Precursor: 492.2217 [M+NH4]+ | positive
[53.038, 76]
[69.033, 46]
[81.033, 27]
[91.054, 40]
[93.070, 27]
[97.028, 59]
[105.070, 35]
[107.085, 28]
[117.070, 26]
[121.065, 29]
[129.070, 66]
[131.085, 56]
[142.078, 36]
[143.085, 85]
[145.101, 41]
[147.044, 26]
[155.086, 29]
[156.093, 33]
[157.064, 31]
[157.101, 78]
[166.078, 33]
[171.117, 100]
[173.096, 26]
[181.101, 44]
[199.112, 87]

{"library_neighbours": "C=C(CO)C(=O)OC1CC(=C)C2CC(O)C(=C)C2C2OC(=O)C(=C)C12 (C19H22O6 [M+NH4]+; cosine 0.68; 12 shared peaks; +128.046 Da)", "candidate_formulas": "C28H28FN2O2P (+1.3 ppm), C20H37Cl2FN2O3S (-1.5 ppm), C17H31ClF3N6O2P (-1.7 ppm), C25H30O9 (-2.3 ppm); 131 CHNOPSFCl formulas within 5 ppm", "formula": "C25H30O9", "fragments": "199.112 C14H15O+; 171.117 C13H15+; 143.085 C11H11+", "np_class": "Terpenoids; Sesquiterpenoids; Guaiane sesquiterpenoids", "smiles": "C1C(=O)C(C)C2C1C(=C)CC(OC(=O)C(=CCO)COC(=O)C(C)=CCO)C1C(=C)C(=O)OC12", "reported_from": "Perityle vaseyi, Perityle emoryi", "instrument": "Orbitrap ID-X", "collision_energy": "NCE 60%"}
